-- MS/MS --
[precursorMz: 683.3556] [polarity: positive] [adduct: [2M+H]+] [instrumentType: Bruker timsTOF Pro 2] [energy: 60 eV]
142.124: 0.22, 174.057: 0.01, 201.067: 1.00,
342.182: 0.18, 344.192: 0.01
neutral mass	341.1739
formula	C19H23N3O3
groups	amide, methoxy, benzene ring, morpholine, pyrazole
smiles	COc1ccc(-c2n[nH]cc2C(=O)N2CCOC3CCCCC32)cc1
name	4-[3-(4-methoxyphenyl)-1H-pyrazole-4-carbonyl]-octahydro-2H-1,4-benzoxazine
